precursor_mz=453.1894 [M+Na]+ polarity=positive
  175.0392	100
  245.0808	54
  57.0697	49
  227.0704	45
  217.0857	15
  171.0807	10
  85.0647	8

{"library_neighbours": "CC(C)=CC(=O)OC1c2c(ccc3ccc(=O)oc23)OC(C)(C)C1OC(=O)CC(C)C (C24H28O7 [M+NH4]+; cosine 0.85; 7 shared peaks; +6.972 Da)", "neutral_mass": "430.1992", "formula": "C24H30O7", "fragments": "245.0808 C14H13O4+; 227.0704 C14H11O3+; 217.0857 C13H13O3+; 175.0392 C10H7O3+; 171.0807 C12H11O+; 85.0647 C5H9O+; 57.0697 C4H9+", "diagnostic_ions": "57.0697 = butyl cation", "np_class": "Shikimates and Phenylpropanoids / Coumarins / Pyranocoumarins", "smiles": "CC(C)CC(=O)OC1c2c(ccc3ccc(=O)oc23)OC(C)(C)C1OC(=O)CC(C)C", "instrument": "Orbitrap ID-X", "collision_energy": "NCE 60"}
